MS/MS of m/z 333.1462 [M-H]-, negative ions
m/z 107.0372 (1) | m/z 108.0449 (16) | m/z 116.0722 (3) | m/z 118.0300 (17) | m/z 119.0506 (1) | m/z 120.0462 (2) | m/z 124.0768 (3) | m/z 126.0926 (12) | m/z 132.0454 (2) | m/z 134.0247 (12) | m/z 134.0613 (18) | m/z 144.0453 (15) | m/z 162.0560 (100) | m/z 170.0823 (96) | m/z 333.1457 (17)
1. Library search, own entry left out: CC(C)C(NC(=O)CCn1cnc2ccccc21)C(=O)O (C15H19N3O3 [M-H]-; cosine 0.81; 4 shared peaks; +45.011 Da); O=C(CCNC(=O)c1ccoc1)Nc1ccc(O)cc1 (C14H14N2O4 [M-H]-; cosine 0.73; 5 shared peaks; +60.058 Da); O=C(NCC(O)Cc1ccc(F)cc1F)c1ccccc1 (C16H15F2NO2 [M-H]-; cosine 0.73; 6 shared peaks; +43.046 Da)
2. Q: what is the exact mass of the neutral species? 334.1529
3. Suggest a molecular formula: C17H22N2O5
4. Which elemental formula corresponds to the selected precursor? C17H21N2O5-
5. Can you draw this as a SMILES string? CC1Oc2ccccc2N(CCC(=O)NC(C(=O)O)C(C)C)C1=O
6. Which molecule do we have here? 3-methyl-2-[3-(2-methyl-3-oxo-3,4-dihydro-2H-1,4-benzoxazin-4-yl)propanamido]butanoic acid
7. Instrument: Bruker timsTOF Pro 2
8. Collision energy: 20/40/60 eV combined
9. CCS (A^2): 178.0
